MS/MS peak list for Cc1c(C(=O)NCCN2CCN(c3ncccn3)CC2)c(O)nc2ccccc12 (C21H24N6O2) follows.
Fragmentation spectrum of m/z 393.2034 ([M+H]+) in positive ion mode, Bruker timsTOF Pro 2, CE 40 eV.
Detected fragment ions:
229.098 <100>
185.071 <68>
186.055 <19>
148.087 <5>
191.129 <5>
122.071 <4>
CCS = 196.3
